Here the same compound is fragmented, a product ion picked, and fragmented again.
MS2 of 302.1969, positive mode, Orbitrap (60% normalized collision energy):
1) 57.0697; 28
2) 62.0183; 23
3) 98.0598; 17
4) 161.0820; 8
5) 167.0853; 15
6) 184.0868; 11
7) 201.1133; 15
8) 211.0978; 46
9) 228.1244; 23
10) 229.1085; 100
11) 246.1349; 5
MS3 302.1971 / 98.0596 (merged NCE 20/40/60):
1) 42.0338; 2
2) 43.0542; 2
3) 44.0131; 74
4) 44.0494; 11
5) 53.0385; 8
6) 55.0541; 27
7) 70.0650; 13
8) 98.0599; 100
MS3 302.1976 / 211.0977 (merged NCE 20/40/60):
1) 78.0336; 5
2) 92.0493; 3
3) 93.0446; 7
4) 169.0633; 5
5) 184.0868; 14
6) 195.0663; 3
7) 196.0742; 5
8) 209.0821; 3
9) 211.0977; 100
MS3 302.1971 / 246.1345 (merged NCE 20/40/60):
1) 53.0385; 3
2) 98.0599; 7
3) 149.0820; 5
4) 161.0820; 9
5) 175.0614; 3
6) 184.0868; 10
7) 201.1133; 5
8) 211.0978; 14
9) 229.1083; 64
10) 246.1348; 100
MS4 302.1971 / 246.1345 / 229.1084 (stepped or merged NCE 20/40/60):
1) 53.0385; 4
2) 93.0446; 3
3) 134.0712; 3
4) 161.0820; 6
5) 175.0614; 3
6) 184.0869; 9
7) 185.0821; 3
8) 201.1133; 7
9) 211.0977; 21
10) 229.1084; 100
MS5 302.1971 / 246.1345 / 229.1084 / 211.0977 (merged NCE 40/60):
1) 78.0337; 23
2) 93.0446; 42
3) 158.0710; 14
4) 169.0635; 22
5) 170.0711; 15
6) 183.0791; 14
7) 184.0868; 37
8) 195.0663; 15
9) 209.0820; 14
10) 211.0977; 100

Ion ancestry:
C16H24N5O+, minus C11H16N4 gives C5H8NO+
C16H24N5O+, minus C4H13NO gives C12H11N4+
C16H24N5O+, minus C4H8 gives C12H16N5O+, minus H3N gives C12H13N4O+, minus H2O gives C12H11N4+
{"adduct": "[M+H]+", "formula": "C16H23N5O", "smiles": "Cn1c(N2CCC(C(=O)NC(C)(C)C)C2)nc2cccnc21"}
